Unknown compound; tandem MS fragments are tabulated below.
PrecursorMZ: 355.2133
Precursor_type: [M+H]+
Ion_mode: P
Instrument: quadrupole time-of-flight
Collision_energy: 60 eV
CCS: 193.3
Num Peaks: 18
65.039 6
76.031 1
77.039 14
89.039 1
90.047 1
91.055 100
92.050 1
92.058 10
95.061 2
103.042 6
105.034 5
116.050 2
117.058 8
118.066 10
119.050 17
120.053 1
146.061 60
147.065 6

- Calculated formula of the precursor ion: C20H27N4O2+
- Which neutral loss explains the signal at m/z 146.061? C11H19N3O
- What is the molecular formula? C20H26N4O2
- Anyone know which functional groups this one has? methoxy; tertiary amine; nitrile; benzene ring; pyrrolidine; pyrazole
- What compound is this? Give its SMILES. CCOCC1CN(Cc2ccc(OC)c(C#N)c2)CC1c1cnn(C)c1
